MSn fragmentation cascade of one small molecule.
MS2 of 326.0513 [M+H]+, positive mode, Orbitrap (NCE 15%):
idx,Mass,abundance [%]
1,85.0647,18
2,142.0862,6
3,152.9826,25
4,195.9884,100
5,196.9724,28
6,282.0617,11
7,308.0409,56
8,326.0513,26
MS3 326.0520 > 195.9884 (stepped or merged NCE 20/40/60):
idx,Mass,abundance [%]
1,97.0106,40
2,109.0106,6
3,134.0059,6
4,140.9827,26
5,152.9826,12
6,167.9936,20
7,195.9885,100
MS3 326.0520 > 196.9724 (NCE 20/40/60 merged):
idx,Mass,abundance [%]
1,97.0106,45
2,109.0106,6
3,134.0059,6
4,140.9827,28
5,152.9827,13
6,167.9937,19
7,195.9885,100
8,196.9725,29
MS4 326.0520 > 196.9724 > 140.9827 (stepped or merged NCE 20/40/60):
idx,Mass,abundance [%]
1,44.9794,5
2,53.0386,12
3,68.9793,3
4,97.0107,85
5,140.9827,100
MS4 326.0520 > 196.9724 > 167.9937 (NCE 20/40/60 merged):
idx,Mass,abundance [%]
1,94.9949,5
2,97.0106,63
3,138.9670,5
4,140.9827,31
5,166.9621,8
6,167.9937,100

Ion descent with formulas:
C14H16NO4S2+ -(C6H10O3)-> C8H6NOS2+
C14H16NO4S2+ -(C6H11NO2)-> C8H5O2S2+ -(C2O2)-> C6H5S2+
1. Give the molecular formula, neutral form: C14H15NO4S2
2. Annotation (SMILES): O=C(O)c1sc2ccsc2c1CNC(=O)C1CCCCO1
